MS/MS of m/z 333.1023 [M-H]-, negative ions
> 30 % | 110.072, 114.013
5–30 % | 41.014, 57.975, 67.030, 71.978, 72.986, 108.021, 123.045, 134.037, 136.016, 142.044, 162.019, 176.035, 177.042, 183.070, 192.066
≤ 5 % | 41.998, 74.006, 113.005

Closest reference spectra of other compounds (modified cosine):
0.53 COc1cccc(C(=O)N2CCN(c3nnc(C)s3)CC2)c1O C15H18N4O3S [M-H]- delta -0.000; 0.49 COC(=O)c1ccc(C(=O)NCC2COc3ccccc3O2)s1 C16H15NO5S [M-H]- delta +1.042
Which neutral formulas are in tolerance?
C13H20F2N4S2 (-0.5 ppm), C15H18N4O3S (-1.2 ppm), C12H24F2O4S2 (+3.5 ppm); 38 CHNOPSFCl formulas within 5 ppm
Determine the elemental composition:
C15H18N4O3S
Can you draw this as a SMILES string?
COc1ccc(C(=O)N2CCN(c3nnc(C)s3)CC2)c(O)c1
MS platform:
Orbitrap ID-X
Which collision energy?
NCE 60%
